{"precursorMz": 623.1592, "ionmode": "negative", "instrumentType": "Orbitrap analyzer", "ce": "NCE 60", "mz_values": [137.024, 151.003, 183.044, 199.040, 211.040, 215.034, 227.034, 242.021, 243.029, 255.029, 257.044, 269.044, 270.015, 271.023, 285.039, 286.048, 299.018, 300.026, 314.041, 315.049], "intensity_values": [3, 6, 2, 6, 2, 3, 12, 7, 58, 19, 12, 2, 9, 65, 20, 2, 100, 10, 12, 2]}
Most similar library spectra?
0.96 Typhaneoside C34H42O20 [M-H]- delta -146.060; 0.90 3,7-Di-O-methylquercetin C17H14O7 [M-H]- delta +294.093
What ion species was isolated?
[M-H]-
Possible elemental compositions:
C23H34FN4O11PS (-0.3 ppm), C23H31F3N6O7S2 (+2.7 ppm), C21H35Cl2F5N2O9 (+4.0 ppm), C28H32O16 (-4.1 ppm); 523 CHNOPSFCl formulas within 5 ppm
Determine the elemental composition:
C28H32O16
What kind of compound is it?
Phenylpropanoids and polyketides > Flavonoids > Flavonoid glycosides
What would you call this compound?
Isorhamnetin 3-neohesperidoside
SMILES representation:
c1(-c2oc3cc(O)cc(O)c3c(=O)c2OC2OC(CO)C(O)C(O)C2OC2OC(C)C(O)C(O)C2O)ccc(O)c(OC)c1
Reported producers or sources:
Calendula officinalis, Zea mays
